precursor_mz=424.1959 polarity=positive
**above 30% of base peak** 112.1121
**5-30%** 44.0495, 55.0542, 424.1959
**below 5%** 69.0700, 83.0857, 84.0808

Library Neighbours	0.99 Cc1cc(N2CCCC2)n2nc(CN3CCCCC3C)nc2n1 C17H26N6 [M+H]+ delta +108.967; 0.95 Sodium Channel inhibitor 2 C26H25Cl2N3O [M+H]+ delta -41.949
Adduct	[M+H]+
Formula	C20H24F3N5O2
Precursor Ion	C20H25F3N5O2+
Diagnostic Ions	84.0808 = tetrahydropyridinium (piperidine type)
Smiles	CC1CCCCN1CC(=O)Nc1ccc(F)c(NC(=O)c2cnn(C)c2C(F)F)c1
Instrument	Orbitrap ID-X
Collision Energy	merged NCE 20/45/60
